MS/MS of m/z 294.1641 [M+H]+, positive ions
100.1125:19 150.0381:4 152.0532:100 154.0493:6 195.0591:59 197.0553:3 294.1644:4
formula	C15H23N3OS
fragments	195.0591 C9H11N2OS+, 152.0532 C8H10NS+, 150.0381 C8H8NS+, 100.1125 C6H14N+
smiles	Cc1csc(C(NC(=O)N(C)CC2CCC2)C2CC2)n1
name	3-(cyclobutylmethyl)-1-[cyclopropyl(4-methyl-1,3-thiazol-2-yl)methyl]-3-methylurea
instrument	Bruker timsTOF Pro 2
collision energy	20 eV
ccs	169.8
